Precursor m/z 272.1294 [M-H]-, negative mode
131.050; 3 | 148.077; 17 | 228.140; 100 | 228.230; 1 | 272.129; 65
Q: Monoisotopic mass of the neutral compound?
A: 273.1365
Q: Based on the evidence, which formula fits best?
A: C16H19NO3
Q: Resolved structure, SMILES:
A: O=C(CCc1ccc(C(=O)O)cc1)NCC1CC=CC1
Q: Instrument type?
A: Bruker timsTOF Pro 2
Q: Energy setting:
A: 20 eV
Q: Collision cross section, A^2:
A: 169.7
